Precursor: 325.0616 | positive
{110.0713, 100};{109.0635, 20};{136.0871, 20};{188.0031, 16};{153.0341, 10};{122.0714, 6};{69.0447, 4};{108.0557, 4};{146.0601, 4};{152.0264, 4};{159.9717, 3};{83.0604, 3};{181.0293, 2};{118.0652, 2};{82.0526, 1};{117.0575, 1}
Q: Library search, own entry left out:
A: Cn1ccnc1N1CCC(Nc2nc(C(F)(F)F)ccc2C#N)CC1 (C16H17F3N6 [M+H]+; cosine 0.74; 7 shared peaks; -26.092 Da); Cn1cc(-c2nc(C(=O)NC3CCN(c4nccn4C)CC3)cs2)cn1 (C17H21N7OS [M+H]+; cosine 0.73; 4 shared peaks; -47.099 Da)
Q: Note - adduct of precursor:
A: [M+H]+
Q: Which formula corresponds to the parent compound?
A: C14H14Cl2N4O
Q: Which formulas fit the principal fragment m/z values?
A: 188.0031 C8H8Cl2N+; 136.0871 C7H10N3+; 122.0714 C6H8N3+; 110.0713 C5H8N3+; 109.0635 C5H7N3+
Q: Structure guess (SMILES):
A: CC(C(=O)Nc1cc(Cl)ccc1Cl)N1CCn2ccnc21
Q: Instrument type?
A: Orbitrap ID-X
Q: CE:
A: NCE 60
